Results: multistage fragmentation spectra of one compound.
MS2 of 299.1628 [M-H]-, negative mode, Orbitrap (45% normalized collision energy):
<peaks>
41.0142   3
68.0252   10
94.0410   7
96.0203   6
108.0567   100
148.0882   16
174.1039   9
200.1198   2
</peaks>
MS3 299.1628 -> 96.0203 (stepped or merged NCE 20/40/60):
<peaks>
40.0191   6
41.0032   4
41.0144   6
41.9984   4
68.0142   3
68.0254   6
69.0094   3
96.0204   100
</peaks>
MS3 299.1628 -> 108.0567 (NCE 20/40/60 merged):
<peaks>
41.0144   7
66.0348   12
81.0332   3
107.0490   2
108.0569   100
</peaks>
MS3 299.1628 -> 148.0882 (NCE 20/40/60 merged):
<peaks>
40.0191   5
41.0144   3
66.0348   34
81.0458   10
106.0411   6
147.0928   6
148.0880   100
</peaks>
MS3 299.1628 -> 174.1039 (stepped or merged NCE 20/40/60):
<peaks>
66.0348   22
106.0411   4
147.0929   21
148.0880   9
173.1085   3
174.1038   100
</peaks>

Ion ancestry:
C15H19N6O- -(C12H17N3)-> C3H2N3O-
C15H19N6O- -(C10H13N3O)-> C5H6N3-
C15H19N6O- -(C7H9N3O)-> C8H10N3-
C15H19N6O- -(C5H7N3O)-> C10H12N3-
- So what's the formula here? C15H20N6O
- Propose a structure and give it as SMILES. Cc1cc(NCC2CCC(c3ncn[nH]3)O2)nc(C2CC2)n1
